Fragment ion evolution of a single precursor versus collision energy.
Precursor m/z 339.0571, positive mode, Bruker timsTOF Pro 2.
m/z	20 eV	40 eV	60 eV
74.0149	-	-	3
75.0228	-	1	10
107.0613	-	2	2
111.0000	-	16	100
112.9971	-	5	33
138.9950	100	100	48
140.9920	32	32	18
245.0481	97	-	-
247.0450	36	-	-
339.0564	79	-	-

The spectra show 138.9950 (C7H4ClO+) as the strongest signal at low energy, with 111.0000 (C6H4Cl+) taking its place at high energy.
adduct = [M+H]+
fragments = 245.0481 C13H10ClN2O+, 138.9950 C7H4ClO+, 111.0000 C6H4Cl+, 75.0228 C6H3+
formula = C15H15ClN2O3S
smiles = CCS(=O)(=O)Nc1ccc(NC(=O)c2cccc(Cl)c2)cc1
